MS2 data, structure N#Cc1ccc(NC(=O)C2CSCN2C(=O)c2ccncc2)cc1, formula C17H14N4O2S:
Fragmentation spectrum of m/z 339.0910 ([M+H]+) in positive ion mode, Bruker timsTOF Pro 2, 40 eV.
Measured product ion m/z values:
79.0425: 60 C5H5N+; 80.0500: 74 C5H6N+; 93.0580: 13 C6H7N+; 106.0293: 17 C6H4NO+; 107.0369: 48; 112.0220: 17; 119.0604: 23 C7H7N2+; 121.0762: 23 C7H9N2+; 124.0395: 13; 140.0171: 44; 147.0558: 100 C8H7N2O+; 163.0329: 19 C8H7N2S+; 175.0506: 21 C9H7N2O2+; 233.0824: 28 C14H9N4+; 261.0781: 25 C15H9N4O+; 339.0906: 14 C17H15N4O2S+
